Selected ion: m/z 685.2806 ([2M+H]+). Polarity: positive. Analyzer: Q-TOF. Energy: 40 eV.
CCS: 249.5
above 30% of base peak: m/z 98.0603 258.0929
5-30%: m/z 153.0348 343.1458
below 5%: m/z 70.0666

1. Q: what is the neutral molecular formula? C19H19FN2O3
2. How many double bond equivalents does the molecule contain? 11
3. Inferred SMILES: COc1cc(C(=O)Nc2ccc(CN3CCCC3=O)cc2)ccc1F
